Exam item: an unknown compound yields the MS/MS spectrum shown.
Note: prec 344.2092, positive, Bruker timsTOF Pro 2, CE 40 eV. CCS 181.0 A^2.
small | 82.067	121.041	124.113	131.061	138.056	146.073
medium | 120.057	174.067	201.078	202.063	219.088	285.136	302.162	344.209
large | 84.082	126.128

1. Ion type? [M+H]+
2. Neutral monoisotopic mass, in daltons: 343.2008
3. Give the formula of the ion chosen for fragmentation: C18H26N5O2+
4. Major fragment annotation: 202.063 C10H8N3O2+; 126.128 C8H16N+; 84.082 C5H10N+
5. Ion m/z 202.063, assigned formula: C10H8N3O2+
6. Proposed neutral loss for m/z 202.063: C8H18N2
7. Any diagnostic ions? 84.082 = tetrahydropyridinium (piperidine type)
8. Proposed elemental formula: C18H25N5O2
9. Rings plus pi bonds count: 9
10. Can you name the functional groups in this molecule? amide, tertiary amine, pyridine, piperidine
11. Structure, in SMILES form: CC(C)N1CCC(NC(=O)CCc2nc(-c3ccncc3)no2)CC1
